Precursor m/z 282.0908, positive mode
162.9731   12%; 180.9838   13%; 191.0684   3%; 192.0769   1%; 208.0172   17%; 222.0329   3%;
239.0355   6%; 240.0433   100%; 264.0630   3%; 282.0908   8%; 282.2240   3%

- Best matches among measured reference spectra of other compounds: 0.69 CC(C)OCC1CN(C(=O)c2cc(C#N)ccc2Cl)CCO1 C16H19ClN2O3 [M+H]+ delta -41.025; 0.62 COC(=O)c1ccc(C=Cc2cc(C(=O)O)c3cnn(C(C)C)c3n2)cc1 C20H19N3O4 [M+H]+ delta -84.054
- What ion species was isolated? [M+H]+
- Monoisotopic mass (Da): 281.0834
- Formula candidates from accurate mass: C12H15N3O3S (+0.4 ppm), C15H11F4N (+2.7 ppm), C12H13ClFN5 (-2.9 ppm); 15 CHNOPSFCl formulas within 5 ppm
- State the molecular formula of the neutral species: C12H15N3O3S
- Chemical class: Organoheterocyclic compounds > Benzimidazoles
- Please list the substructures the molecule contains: methoxy, carbamate, benzene ring, imidazole
- Give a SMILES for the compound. CCC[S+]([O-])c1ccc2nc(NC(=O)OC)[nH]c2c1
- What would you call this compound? Ricobendazole
- Where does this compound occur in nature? Penicillium solitum
- Instrument: Orbitrap ID-X
- CE: 20% (normalized)
